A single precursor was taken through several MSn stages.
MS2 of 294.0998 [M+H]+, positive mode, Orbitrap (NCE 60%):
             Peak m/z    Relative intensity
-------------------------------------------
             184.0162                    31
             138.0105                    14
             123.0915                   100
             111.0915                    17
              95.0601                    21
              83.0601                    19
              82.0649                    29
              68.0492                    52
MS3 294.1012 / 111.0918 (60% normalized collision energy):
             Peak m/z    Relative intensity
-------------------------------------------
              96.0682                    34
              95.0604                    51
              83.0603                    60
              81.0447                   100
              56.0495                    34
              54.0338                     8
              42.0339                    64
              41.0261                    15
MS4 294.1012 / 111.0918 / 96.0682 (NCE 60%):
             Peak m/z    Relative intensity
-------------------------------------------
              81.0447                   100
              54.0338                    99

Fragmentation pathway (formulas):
C14H17ClN3O2+, minus C8H6ClNO2 gives C6H11N2+, minus CH3 gives C5H8N2+
{"formula": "C14H16ClN3O2", "smiles": "n1c(CC)c(CNc2ccc(Cl)c(C(=O)O)c2)cn1C"}
